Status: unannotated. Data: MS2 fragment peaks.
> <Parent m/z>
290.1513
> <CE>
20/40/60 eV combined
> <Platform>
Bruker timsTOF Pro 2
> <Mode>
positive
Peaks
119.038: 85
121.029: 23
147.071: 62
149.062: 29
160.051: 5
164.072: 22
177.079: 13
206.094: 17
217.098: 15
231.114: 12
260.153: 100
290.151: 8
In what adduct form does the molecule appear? [M+H-H2O]+
Computed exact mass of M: 307.1532
What's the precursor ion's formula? C15H20N3O3+
What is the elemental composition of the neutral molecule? C15H21N3O4
Which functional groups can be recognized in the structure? amide, phenol, tertiary amine, pyridine, morpholine, pyrrolidine
Structure, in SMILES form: Cc1cc(O)cc(=O)n1CC(=O)N1CC2OCCN(C)C2C1
